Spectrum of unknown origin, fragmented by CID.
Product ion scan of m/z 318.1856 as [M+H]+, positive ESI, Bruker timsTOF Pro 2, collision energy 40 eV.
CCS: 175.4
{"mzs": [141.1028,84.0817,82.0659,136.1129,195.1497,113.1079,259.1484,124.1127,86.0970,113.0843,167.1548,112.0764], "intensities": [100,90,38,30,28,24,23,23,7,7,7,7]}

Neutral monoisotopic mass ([M+H]+): 318.1856 - 1.0073 = 317.1783 Da
We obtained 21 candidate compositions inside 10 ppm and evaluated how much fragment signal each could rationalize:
C14H25ClFN5 +0.2 ppm, 64%
C12H21F2N7O +2.4 ppm, 100%
C14H27N3O3S +3.2 ppm, 100%
C15H20FN7 +6.0 ppm, 70%
C11H23N7O4 -8.9 ppm, 94%
Explained-intensity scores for C14H27N3O3S and C12H21F2N7O are indistinguishable; the molecular formula is C14H27N3O3S (+3.2 ppm, RDBE 3).
Assigned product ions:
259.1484 C12H23N2O2S+, loss of C2H5NO
195.1497 C11H19N2O+, loss of C3H9NO2S
141.1028 C7H13N2O+, loss of C7H15NO2S
136.1129 C9H14N+, loss of C5H14N2O3S
113.1079 C6H13N2+, loss of C8H15NO3S
84.0817 C5H10N+, loss of C9H18N2O3S; tetrahydropyridinium (piperidine type)
82.0659 C5H8N+, loss of C9H20N2O3S
Candidate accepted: CCS(=O)(=O)N(C)C1CCN(C2CCCN(C)C2=O)CC1, C14H27N3O3S.
